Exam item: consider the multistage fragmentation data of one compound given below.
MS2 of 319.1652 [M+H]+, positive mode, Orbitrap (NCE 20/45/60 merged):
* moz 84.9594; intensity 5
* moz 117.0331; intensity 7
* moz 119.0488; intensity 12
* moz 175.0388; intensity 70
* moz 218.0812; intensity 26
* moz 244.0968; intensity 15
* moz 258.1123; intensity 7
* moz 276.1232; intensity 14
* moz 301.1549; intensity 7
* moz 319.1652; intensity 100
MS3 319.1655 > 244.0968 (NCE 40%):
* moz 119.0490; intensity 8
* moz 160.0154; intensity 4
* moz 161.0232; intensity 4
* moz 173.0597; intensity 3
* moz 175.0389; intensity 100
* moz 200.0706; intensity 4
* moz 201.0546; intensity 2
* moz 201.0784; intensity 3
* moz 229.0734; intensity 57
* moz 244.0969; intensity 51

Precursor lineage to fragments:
C17H23N2O4+ -(C3H9NO)-> C14H14NO3+
Provide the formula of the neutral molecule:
C17H22N2O4
Enter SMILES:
COc1cccc2cc(C(=O)N3CCN(CC(C)O)CC3)oc12
